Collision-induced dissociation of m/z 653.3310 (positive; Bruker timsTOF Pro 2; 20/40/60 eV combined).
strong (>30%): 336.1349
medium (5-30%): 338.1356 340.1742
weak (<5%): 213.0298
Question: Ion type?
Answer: [2M+Na]+
Question: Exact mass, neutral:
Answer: 315.1695
Question: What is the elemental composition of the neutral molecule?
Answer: C16H21N5O2
Question: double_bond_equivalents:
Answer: 9
